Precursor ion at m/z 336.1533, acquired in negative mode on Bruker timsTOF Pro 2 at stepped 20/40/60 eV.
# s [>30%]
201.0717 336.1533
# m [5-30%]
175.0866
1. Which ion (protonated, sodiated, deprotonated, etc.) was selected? [M-H]-
2. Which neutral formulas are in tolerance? C17H21F2N3O2 (+1.2 ppm), C11H23F4N3O4 (-5.6 ppm), C9H22F3N5O5 (+9.7 ppm), C15H23N5O2S (+9.9 ppm); 38 CHNOPSFCl formulas within 10 ppm
3. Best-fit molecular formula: C17H21F2N3O2
4. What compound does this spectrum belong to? 5-(4,4-difluorocyclohexyl)-N-{[4-(methoxymethyl)phenyl]methyl}-1,3,4-oxadiazol-2-amine
5. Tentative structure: COCc1ccc(CNc2nnc(C3CCC(F)(F)CC3)o2)cc1
